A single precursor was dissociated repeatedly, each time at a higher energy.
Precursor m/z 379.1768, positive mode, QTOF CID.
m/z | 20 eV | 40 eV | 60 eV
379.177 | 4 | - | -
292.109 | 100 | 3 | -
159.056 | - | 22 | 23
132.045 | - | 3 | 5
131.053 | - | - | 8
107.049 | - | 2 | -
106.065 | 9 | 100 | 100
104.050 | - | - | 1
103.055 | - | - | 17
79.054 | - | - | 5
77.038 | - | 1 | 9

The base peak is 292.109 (C17H14N3O2+) when the collision energy is low and 106.065 (C7H8N+) when it is high.
{"adduct": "[M+H]+", "fragments": "292.109 C17H14N3O2+, 159.056 C9H7N2O+, 106.065 C7H8N+, 103.055 C8H7+", "formula": "C21H22N4O3", "smiles": "O=C(Cc1n[nH]c(=O)c2ccccc12)Nc1ccc(CN2CCOCC2)cc1"}
